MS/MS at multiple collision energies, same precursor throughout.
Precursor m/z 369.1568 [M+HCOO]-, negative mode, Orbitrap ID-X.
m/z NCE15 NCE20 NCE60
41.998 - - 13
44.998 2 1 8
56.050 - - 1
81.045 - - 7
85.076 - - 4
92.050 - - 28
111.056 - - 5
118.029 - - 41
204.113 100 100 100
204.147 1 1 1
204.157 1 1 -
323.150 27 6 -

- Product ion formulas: 323.150 C18H19N4O2-, 92.050 C6H6N-, 41.998 CNO-
- Predicted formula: C18H20N4O2
- Structure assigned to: 1,4-Piperazinedicarboxanilide
- Report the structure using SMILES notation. O=C(Nc1ccccc1)N1CCN(C(=O)Nc2ccccc2)CC1
